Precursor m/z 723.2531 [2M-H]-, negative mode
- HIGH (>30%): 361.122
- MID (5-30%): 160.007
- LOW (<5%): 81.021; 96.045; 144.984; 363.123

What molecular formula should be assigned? C18H22N2O4S. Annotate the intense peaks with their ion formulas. 160.007 C5H6NO3S-. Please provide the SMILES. CNS(=O)(=O)c1ccc(C(=O)NC(C)c2ccc3c(c2)CCCC3)o1. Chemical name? 5-(methylsulfamoyl)-N-[1-(5,6,7,8-tetrahydronaphthalen-2-yl)ethyl]furan-2-carboxamide. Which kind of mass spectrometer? Bruker timsTOF Pro 2. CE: 40 eV. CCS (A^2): 247.8.
